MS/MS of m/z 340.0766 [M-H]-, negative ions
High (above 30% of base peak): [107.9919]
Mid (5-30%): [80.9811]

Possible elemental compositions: C17H15N3O3S (+1.4 ppm), C14H16FN3O4S (-2.0 ppm), C16H18Cl2FN3 (-6.8 ppm); 85 CHNOPSFCl formulas within 10 ppm
Determine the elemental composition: C17H15N3O3S
Composition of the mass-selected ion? C17H14N3O3S-
Detected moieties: amide, nitrile, benzene ring, morpholine, thiophene
Report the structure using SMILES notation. N#Cc1ccc(C(=O)Nc2cccc(C(=O)N3CCOCC3)c2)s1
Instrument: Bruker timsTOF Pro 2
Energy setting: 60 eV
Collision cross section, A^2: 181.7
